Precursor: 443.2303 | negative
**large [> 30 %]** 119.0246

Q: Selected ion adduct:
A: [M+HCOO]-
Q: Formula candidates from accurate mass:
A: C21H38Cl2F2 (+0.6 ppm), C22H30N4O3 (+0.8 ppm), C17H39ClN4S2 (+4.1 ppm), C23H28F2N4 (+9.8 ppm); 59 CHNOPSFCl formulas within 10 ppm
Q: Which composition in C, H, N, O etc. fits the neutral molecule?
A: C22H30N4O3
Q: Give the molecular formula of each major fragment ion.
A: 119.0246 C6H3N2O-
Q: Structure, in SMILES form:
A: C(=O)(CCC1CCN(C(C)=O)CC1)NC1CCC(Oc2ccc(C#N)cn2)CC1
Q: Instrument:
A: Bruker timsTOF Pro 2
Q: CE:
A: 40 eV
Q: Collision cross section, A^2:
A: 219.2
